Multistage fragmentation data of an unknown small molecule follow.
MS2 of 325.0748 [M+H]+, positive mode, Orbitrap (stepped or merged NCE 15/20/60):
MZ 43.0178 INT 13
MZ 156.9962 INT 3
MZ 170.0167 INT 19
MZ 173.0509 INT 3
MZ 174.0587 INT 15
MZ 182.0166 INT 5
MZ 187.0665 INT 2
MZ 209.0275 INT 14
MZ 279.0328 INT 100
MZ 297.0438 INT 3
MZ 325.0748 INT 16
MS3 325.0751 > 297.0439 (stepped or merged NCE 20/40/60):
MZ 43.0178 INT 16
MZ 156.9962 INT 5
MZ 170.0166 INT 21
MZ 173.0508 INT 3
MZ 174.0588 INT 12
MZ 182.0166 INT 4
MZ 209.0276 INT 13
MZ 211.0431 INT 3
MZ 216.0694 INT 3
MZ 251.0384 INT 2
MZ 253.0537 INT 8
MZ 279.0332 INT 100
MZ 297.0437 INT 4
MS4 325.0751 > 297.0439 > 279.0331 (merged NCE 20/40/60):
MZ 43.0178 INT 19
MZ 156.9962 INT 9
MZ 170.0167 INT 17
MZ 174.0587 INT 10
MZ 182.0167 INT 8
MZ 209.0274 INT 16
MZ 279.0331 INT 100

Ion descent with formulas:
C15H15ClFN2O3+ -(C2H4)-> C13H11ClFN2O3+ -(H2O)-> C13H9ClFN2O2+
{"formula": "C15H14ClFN2O3", "smiles": "CCOC(=O)c1nn(-c2ccc(F)cc2Cl)c(C)c1C(C)=O"}
